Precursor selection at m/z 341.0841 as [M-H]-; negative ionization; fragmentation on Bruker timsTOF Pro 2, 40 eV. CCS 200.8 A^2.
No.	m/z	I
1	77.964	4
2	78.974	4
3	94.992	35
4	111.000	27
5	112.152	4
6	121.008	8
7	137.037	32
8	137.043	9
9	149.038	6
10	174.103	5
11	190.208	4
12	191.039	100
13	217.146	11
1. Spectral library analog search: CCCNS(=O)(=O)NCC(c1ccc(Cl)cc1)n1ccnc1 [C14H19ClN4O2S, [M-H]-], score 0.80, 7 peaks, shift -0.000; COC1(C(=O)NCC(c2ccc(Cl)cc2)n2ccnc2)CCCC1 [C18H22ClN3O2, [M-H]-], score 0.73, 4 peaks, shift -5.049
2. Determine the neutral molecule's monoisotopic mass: 342.0917
3. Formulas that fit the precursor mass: C13H21Cl2FN2O3 (+0.1 ppm), C14H19ClN4O2S (-1.0 ppm), C13H21Cl2F5 (-7.8 ppm); 98 CHNOPSFCl formulas within 10 ppm
4. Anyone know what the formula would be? C14H19ClN4O2S
5. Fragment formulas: 191.039 C10H8ClN2-; 121.008 C2H5N2O2S-; 111.000 C6H4Cl-; 94.992 H3N2O2S-; 77.964 NO2S-
6. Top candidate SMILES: Clc1ccc(C(CNS(=O)(=O)NC(C)C)n2ccnc2)cc1
